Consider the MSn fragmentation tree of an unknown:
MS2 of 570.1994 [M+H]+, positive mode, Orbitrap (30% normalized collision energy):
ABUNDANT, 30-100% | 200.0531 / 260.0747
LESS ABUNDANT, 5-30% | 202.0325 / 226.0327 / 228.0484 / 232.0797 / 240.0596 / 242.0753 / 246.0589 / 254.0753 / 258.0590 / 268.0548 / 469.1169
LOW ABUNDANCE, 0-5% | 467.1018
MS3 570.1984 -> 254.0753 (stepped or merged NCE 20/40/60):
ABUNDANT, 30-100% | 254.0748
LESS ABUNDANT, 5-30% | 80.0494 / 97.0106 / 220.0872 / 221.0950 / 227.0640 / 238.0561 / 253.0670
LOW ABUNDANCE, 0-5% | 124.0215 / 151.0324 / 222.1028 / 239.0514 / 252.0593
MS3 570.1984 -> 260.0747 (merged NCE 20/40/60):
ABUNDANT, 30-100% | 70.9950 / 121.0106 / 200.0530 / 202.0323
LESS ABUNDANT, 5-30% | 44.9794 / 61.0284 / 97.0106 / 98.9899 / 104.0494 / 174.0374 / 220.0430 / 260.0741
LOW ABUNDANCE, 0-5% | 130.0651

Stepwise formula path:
C31H32N5O2S2+ -(C17H20N2O2S)-> C14H12N3S+
C31H32N5O2S2+ -(C17H18N4S)-> C14H14NO2S+
{"formula": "C31H31N5O2S2", "class": "Anilides", "smiles": "COCCCc1sc(-c2ccccc2)nc1C(=O)Nc1ccccc1-c1nc2cc(CN3CCCC3)cnc2s1"}
